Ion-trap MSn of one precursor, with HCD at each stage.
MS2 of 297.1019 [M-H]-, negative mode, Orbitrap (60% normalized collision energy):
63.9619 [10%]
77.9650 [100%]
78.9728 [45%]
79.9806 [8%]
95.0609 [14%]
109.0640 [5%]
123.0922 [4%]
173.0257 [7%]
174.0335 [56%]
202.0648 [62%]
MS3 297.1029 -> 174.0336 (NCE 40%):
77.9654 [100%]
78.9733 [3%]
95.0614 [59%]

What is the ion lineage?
C12H17N4O3S- -(C7H9NO)-> C5H8N3O2S-
What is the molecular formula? C12H18N4O3S
Any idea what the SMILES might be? CCn1nc(C)c(S(=O)(=O)NCCc2cnoc2)c1C
